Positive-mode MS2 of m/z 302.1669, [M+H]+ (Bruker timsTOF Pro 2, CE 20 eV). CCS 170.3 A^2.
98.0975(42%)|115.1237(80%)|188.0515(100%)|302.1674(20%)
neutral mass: 301.1590
formula: C17H20FN3O
precursor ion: C17H21FN3O+
smiles: N1(C(=O)c2c[nH]cc2-c2ccc(F)cc2)CCC(CN)CC1
name: 1-{1-[4-(4-fluorophenyl)-1H-pyrrole-3-carbonyl]piperidin-4-yl}methanamine
